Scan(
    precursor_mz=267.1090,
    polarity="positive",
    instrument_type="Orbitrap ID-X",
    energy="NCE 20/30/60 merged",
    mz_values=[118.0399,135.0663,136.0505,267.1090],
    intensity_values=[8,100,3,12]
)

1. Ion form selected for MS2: [M+H]+
2. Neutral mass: 266.1015
3. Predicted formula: C11H14N4O4
4. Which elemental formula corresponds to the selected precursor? C11H15N4O4+
5. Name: tubercidin
6. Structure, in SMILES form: n1(C2OC(CO)C(O)C2O)ccc2c(N)ncnc21
